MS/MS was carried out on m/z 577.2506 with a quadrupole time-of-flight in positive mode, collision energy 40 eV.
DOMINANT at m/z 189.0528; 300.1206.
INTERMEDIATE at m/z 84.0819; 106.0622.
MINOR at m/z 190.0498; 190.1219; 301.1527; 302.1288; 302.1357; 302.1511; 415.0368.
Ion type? [2M+Na]+
Which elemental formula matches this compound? C15H19NO4
Which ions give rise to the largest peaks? 300.1206 C15H19NNaO4+; 190.1219 C12H16NO+; 106.0622 C5H9NNa+; 84.0819 C5H10N+
Annotated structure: COCc1cccc(C(=O)N(C2CC2)C(C)C(=O)O)c1
Name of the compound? 2-{N-cyclopropyl-1-[3-(methoxymethyl)phenyl]formamido}propanoic acid
